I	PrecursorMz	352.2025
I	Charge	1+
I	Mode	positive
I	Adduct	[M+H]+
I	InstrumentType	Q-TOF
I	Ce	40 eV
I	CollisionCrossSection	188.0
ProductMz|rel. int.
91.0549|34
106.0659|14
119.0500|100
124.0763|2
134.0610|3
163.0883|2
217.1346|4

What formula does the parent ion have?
C21H26N3O2+
Assign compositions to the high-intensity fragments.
217.1346 C13H17N2O+; 119.0500 C8H7O+; 106.0659 C7H8N+; 91.0549 C7H7+
Label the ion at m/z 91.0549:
C7H7+
Determine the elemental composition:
C21H25N3O2
Translate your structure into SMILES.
CCc1ccnc(C(=O)N2CCC(NC(=O)c3ccccc3C)CC2)c1
Name:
N-[1-(4-ethylpyridine-2-carbonyl)piperidin-4-yl]-2-methylbenzamide
